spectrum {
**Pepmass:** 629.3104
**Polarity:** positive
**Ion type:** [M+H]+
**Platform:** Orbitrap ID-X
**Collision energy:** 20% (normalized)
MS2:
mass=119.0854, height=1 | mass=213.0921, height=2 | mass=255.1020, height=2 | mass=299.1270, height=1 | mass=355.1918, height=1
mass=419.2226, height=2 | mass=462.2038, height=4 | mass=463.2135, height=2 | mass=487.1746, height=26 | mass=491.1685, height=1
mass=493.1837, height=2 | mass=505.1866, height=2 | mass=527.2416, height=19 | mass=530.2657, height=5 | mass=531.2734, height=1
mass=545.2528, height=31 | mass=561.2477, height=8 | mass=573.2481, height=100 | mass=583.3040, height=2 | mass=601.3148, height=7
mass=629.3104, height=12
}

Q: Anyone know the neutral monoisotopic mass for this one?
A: 628.3036
Q: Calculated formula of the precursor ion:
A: C38H45O8+
Q: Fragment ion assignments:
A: 573.2481 C34H37O8+, 545.2528 C33H37O7+, 487.1746 C29H27O7+
Q: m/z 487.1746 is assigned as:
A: C29H27O7+
Q: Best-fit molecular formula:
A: C38H44O8
Q: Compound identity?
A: Gambogellic Acid
Q: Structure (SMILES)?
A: C=C(C)C1CCC2(C)CC1c1c(O)c3c(c(CC=C(C)C)c1O2)OC12C(=CC4CC1C(C)(C)OC2(CC=C(C)C(=O)O)C4=O)C3=O
Q: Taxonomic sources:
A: Garcinia hanburyi
